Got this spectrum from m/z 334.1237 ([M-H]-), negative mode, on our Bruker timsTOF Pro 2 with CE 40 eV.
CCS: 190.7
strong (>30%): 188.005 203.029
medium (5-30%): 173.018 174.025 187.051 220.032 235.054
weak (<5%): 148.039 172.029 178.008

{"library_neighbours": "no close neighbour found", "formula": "C16H21N3O3S", "fragments": "235.054 C11H11N2O2S-, 203.029 C10H7N2OS-, 173.018 C9H5N2S-", "smiles": "c1(-c2ccc(OC)cc2OC)csc(NC(=O)NC(C)(C)C)n1"}
